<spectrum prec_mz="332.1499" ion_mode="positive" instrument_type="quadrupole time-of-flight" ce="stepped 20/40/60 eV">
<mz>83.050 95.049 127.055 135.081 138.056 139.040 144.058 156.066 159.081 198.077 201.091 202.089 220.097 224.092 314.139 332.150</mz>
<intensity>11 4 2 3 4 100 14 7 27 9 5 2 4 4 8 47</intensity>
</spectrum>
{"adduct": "[M+H]+", "neutral_mass": "331.1420", "precursor_ion": "C18H22NO5+", "formula": "C18H21NO5", "smiles": "C1(O)CC(c2cccc(OC)c2)N(C(=O)c2oc(CO)cc2C)C1"}
